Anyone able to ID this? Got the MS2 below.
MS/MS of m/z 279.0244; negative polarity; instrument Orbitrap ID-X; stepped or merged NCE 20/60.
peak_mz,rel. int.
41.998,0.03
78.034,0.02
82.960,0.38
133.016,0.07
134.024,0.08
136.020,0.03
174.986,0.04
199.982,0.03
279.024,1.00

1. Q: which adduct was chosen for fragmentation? [M-H]-
2. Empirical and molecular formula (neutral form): C12H9FN2O3S
3. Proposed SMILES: O=C(Nc1ccc(S(=O)(=O)F)cc1)c1ccncc1
